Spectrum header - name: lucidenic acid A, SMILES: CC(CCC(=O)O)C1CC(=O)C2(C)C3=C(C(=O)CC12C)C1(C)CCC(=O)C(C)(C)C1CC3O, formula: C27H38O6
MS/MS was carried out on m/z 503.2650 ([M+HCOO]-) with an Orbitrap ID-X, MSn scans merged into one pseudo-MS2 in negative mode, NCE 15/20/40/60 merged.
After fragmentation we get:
149.0604,1.000 = C9H9O2-;
457.2593,0.928 = C27H37O6-;
209.1177,0.343 = C12H17O3-;
97.0657,0.174 = C6H9O-;
247.1334,0.152 = C15H19O3-;
59.0136,0.103 = C2H3O2-;
287.1647,0.080 = C18H23O3-;
107.0501,0.058 = C7H7O-
